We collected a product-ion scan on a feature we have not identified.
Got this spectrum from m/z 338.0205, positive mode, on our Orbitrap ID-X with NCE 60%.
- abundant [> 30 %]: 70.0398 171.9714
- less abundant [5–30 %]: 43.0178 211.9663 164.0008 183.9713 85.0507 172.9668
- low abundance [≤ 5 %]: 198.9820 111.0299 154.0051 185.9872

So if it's [M+H]+, the molecule itself is 338.0205 - 1.0073 = 337.0132 Da.
Within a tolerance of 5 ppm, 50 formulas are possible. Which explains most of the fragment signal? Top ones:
C12H9ClN5O3P +0.2 ppm, 100%
C13H9Cl2N5O2 -0.3 ppm, 100%
C8H6ClF2N7O4 -1.7 ppm, 100%
C11H5ClFN7O3 +1.7 ppm, 100%
C10H5FN7O4P +2.2 ppm, 100%
Result: C13H9Cl2N5O2 (-0.3 ppm, RDBE 11). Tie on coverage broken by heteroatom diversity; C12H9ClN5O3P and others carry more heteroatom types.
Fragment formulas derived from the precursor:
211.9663 C9H4Cl2NO+, loss of C4H6N4O
183.9713 C8H4Cl2N+, loss of C5H6N4O2
111.0299 C3H3N4O+, loss of C10H7Cl2NO
85.0507 C2H5N4+, loss of C11H5Cl2NO2
70.0398 C2H4N3+, loss of C11H6Cl2N2O2
Bond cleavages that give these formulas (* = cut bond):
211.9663 *c1onc(-c2c(Cl)cccc2Cl)c1*
111.0299 *C(=O)Nn1cnnc1
85.0507 *Nn1cnnc1
70.0398 *n1cnnc1
Note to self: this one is Cc1onc(-c2c(Cl)cccc2Cl)c1C(=O)Nn1cnnc1, C13H9Cl2N5O2.
